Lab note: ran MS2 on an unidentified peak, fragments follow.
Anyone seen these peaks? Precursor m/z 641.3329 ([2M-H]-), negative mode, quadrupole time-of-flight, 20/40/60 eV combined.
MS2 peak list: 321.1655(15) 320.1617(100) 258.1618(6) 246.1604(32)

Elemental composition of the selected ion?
C32H45N6O8-
Label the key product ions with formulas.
320.1617 C16H22N3O4-, 258.1618 C15H20N3O-, 246.1604 C14H20N3O-
Q: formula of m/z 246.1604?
C14H20N3O-
Formula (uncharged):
C16H23N3O4
What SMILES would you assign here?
Cc1ccc(C(=O)N2CCN(C3(C(=O)O)CCOC3)CC2)n1C
